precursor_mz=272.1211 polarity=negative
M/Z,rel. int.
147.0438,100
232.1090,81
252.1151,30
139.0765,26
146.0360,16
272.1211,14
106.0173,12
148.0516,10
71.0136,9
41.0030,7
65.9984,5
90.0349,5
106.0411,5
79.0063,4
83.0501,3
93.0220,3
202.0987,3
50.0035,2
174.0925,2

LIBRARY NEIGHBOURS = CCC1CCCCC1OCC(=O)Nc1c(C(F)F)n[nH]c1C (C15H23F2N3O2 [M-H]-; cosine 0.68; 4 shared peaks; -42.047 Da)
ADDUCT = [M-H]-
CANDIDATE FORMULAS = C17H20ClN (-0.2 ppm), C12H17F2N3O2 (-1.9 ppm), C13H21FNO2P (-3.7 ppm), C14H21ClFNO (-4.4 ppm), C7H20FN5O3S (+4.7 ppm); 7 CHNOPSFCl formulas within 5 ppm
FORMULA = C12H17F2N3O2
FRAGMENTS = 252.1151 C12H15FN3O2-, 232.1090 C12H14N3O2-, 148.0516 C7H6N3O-, 147.0438 C7H5N3O-, 146.0360 C7H4N3O-, 106.0411 C5H4N3-, 106.0173 C5H2N2O-, 41.0030 C2HO-
SMILES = Cc1[nH]nc(C(F)F)c1NC(=O)CC1CCOCC1
NAME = N-[3-(difluoromethyl)-5-methyl-1H-pyrazol-4-yl]-2-(oxan-4-yl)acetamide
INSTRUMENT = Orbitrap ID-X, MSn scans merged into one pseudo-MS2
COLLISION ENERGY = merged NCE 15/20/40/60
